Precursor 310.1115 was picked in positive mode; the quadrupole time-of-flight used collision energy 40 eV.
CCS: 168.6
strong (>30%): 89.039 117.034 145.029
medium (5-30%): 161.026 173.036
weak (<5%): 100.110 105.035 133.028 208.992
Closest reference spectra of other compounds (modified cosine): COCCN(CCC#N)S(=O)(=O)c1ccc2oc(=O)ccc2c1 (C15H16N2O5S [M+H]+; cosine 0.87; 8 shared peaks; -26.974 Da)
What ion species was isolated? [M+H]+
What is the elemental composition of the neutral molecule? C15H19NO4S
Elemental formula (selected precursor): C15H20NO4S+
Key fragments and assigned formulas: 145.029 C9H5O2+, 117.034 C8H5O+
Output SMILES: o1c(=O)ccc2cc(S(=O)(=O)N(CCC)CCC)ccc12
